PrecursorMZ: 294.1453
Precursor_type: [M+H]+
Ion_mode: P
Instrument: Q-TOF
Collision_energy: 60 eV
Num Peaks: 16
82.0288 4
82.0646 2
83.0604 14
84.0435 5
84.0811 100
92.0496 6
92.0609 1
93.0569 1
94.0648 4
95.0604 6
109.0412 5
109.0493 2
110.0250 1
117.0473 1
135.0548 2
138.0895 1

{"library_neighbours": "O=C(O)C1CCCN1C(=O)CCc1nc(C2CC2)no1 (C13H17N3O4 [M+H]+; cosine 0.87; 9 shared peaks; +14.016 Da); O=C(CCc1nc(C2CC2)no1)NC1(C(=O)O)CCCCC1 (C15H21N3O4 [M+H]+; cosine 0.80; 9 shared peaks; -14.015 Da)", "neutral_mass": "293.1376", "candidate_formulas": "C14H25ClFNS (0.0 ppm), C14H19N3O4 (+1.6 ppm), C15H20FN3S (+6.2 ppm), C12H16FN7O (-6.9 ppm), C14H20ClN5 (-9.2 ppm); 21 CHNOPSFCl formulas within 10 ppm", "formula": "C14H19N3O4", "precursor_ion": "C14H20N3O4+", "fragments": "92.0496 C6H6N+; 84.0811 C5H10N+; 83.0604 C4H7N2+", "diagnostic_ions": "84.0811 = tetrahydropyridinium (piperidine type)", "smiles": "O=C(O)C1CCCCN1C(=O)CCc1nc(C2CC2)no1", "name": "1-[3-(3-cyclopropyl-1,2,4-oxadiazol-5-yl)propanoyl]piperidine-2-carboxylic acid"}
